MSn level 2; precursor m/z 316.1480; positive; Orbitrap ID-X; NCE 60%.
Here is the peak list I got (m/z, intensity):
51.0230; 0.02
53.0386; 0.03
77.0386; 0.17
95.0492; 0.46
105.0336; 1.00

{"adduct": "[M+H]+", "neutral_mass": "315.1405", "precursor_ion": "C17H22N3OS+", "fragments": "105.0336 C7H5O+, 77.0386 C6H5+", "diagnostic_ions": "105.0336 = benzoyl, 77.0386 = phenyl", "formula": "C17H21N3OS", "rdbe": "9", "groups": "amide; aniline nitrogen; benzene ring; piperazine; thiazole", "smiles": "CC(C)c1cnc(N2CCN(C(=O)c3ccccc3)CC2)s1", "name": "1-benzoyl-4-[5-(propan-2-yl)-1,3-thiazol-2-yl]piperazine"}
